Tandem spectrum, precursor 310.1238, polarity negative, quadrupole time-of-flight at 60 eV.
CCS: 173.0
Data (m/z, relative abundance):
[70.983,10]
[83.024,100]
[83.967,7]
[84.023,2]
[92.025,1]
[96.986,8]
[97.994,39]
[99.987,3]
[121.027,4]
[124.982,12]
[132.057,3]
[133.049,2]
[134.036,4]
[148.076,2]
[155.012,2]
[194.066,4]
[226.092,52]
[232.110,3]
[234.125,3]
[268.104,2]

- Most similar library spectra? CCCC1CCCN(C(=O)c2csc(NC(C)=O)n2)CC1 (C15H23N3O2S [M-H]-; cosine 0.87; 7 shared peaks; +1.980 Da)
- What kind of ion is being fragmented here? [M-H]-
- State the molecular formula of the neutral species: C14H21N3O3S
- PRECURSOR_FORMULA: C14H20N3O3S-
- Translate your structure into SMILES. COCC1CCCCN(C(=O)c2csc(NC(C)=O)n2)C1
